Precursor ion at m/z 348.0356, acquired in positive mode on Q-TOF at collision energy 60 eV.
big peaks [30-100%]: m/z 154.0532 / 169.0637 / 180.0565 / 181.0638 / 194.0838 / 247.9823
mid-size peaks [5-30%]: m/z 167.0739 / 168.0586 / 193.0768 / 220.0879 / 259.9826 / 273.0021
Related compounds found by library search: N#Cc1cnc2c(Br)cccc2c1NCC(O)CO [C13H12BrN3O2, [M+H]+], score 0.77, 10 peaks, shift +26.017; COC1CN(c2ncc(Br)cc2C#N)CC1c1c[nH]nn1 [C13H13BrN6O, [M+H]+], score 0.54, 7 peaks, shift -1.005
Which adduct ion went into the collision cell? [M+H]+
Composition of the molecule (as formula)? C15H14BrN3O2
What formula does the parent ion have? C15H15BrN3O2+
Putative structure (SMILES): N#Cc1cnc2c(Br)cccc2c1NCC1(O)CCOC1
